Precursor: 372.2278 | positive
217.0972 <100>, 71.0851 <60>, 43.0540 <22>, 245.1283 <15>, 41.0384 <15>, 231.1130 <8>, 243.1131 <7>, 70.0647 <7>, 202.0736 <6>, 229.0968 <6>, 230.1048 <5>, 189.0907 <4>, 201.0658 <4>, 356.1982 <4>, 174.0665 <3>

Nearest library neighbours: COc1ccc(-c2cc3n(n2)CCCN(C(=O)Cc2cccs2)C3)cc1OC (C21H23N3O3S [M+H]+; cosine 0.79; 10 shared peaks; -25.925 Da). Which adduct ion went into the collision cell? [M+H]+. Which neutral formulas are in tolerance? C11H27F2N9O3 (+0.1 ppm), C13H33N5O5S (+0.8 ppm), C21H29N3O3 (-1.0 ppm), C16H30ClN7O (+1.3 ppm), C14H26FN9O2 (+3.2 ppm); 20 CHNOPSFCl formulas within 5 ppm. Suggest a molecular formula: C21H29N3O3. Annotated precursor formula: C21H30N3O3+. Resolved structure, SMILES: CCC(CC)C(=O)N1CCCn2nc(-c3ccc(OC)c(OC)c3)cc2C1. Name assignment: 1-[2-(3,4-DIMETHOXYPHENYL)-4H,5H,6H,7H,8H-PYRAZOLO[1,5-A][1,4]DIAZEPIN-5-YL]-2-ETHYLBUTAN-1-ONE. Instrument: Orbitrap ID-X. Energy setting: NCE 60%.
